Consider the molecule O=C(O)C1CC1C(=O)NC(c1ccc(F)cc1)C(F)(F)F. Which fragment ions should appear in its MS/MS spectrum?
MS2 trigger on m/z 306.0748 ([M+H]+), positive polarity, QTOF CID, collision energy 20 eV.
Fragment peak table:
x=113.0242 y=45 [C5H5O3+], x=177.0334 y=100, x=194.0594 y=14, x=288.0649 y=33 [C13H10F4NO2+]
